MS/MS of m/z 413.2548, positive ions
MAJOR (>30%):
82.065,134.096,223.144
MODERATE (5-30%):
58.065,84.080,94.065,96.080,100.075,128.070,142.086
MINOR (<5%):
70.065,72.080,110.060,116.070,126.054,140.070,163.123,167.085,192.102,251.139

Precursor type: [M+H]+. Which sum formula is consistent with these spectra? C23H32N4O3. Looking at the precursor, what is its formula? C23H33N4O3+. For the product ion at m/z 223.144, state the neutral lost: C11H14N2O. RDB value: 10. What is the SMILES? CN1CC2(CC3CCC(C2)N3CC(=O)N2CCN(c3ccccc3)CC2)OCC1=O. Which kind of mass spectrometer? Orbitrap ID-X. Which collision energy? NCE 60.
